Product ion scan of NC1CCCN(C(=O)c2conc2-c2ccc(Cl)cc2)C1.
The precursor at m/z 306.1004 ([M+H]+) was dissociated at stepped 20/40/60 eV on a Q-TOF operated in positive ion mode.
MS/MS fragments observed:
+++, >30%: 84.0812 [C5H10N+], 111.0001 [C6H4Cl+], 150.0112 [C8H5ClN+], 178.0065 [C9H5ClNO+], 206.0015 [C10H5ClNO2+], 289.0747 [C15H14ClN2O2+], 306.1018 [C15H17ClN3O2+]
++, 5-30%: 123.0004
